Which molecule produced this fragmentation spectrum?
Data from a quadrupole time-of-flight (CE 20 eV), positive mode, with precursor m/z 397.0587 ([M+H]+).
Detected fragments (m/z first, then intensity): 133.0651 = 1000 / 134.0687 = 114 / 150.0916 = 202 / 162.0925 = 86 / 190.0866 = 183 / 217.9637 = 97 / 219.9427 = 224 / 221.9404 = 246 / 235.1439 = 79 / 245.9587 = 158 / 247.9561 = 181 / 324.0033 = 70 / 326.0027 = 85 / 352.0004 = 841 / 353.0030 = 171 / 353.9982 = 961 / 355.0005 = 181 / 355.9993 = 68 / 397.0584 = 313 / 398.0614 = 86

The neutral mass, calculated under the [M+H]+ assumption, is 397.0587 - 1.0073 = 396.0514 Da.
Allowing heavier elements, C17H21BrN2O2S fits at +1.8 ppm (RDBE 8).
Breaking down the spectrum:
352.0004 C15H15BrNO2S+, loss of dimethylamine or ethylamine (C2H7N)
245.9587 C8H9BrNOS+, loss of C9H13NO
219.9427 C6H7BrNOS+, loss of C11H15NO
217.9637 C7H9BrNS+, loss of C10H13NO2
190.0866 C11H12NO2+, loss of C6H10BrNS
150.0916 C9H12NO+, loss of C8H10BrNOS
133.0651 C9H9O+, loss of C8H13BrN2OS
Pieces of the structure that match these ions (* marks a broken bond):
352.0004 *C(C(=O)NCCOc1ccc(C)cc1)c1cc(Br)cs1
245.9587 *C(=O)C(c1cc(Br)cs1)N(C)C
219.9427 *NC(=O)C(*)c1cc(Br)cs1
217.9637 *C(c1cc(Br)cs1)N(C)C
So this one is 2-(4-bromothiophen-2-yl)-2-(dimethylamino)-N-[2-(4-methylphenoxy)ethyl]acetamide, C17H21BrN2O2S, with SMILES Cc1ccc(OCCNC(=O)C(c2cc(Br)cs2)N(C)C)cc1.
